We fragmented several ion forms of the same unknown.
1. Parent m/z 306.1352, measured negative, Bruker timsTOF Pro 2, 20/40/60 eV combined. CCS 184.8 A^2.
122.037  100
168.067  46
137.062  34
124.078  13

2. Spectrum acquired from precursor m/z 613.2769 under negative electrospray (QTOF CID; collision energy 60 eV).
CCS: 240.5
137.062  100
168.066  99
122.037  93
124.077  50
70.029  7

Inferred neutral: 307.1425 from 306.1352 as [M-H]-; 307.1421 from 613.2769 as [2M-H]-
Q: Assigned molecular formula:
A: C16H21NO5
Q: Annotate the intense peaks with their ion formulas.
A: from the [M-H]- precursor, 168.067 C8H10NO3-, 137.062 C8H9O2-, 124.078 C7H10NO-, 122.037 C7H6O2-
Q: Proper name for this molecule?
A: 1-[3-(2-methoxy-4-methylphenoxy)propanoyl]pyrrolidine-3-carboxylic acid
Q: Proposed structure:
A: COc1cc(C)ccc1OCCC(=O)N1CCC(C(=O)O)C1
